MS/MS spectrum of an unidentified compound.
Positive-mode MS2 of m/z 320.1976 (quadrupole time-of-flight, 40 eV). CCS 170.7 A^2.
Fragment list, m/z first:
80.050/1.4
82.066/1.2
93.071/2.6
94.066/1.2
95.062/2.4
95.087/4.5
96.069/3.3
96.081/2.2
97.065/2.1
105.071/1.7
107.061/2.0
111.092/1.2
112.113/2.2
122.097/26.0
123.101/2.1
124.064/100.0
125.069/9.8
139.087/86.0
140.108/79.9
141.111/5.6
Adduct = [M+H]+
Formula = C17H25N3O3
Smiles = c1nc(OC)c(NC(=O)CCC2CCN(C(C)=O)CC2)cc1C
